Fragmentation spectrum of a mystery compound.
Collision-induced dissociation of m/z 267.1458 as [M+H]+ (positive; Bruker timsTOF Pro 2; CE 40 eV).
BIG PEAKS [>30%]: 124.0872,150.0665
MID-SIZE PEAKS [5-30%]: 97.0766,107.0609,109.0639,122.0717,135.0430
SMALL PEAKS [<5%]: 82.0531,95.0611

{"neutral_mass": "266.1379", "fragments": "150.0665 C7H8N3O+; 124.0872 C6H10N3+; 97.0766 C5H9N2+", "formula": "C12H18N4O3", "rdbe": "6", "groups": "alcohol; urea; pyrimidine", "name": "1-(2-ethylpyrimidin-5-yl)-3-[3-(hydroxymethyl)oxolan-3-yl]urea", "smiles": "CCc1ncc(NC(=O)NC2(CO)CCOC2)cn1"}
